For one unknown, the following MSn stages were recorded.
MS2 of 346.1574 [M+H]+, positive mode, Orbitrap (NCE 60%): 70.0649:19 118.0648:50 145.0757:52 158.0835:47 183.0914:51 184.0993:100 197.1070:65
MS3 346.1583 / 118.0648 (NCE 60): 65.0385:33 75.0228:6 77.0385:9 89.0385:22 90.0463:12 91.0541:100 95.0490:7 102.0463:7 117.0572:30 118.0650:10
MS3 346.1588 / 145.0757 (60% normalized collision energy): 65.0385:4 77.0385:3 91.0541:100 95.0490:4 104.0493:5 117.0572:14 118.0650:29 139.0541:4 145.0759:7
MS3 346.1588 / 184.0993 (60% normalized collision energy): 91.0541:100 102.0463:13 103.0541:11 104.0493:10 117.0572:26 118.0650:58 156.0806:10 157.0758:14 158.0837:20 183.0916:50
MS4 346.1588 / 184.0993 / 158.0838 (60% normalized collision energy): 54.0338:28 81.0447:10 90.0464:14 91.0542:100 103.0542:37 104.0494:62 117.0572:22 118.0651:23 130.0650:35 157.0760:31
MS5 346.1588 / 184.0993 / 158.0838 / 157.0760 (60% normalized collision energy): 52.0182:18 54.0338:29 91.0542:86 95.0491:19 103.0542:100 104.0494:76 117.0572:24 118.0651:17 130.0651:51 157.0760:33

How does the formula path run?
C18H24N3O2S+, minus C9H15NO2S gives C9H9N2+
C18H24N3O2S+, minus C6H12NO2S gives C12H12N2+, minus C2H2 gives C10H10N2+, minus H gives C10H9N2+
Question: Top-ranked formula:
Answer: C18H23N3O2S
Question: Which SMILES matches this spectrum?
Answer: O=S(=O)(CCC1CC1)N1CCCC1c1ncc(-c2ccccc2)[nH]1
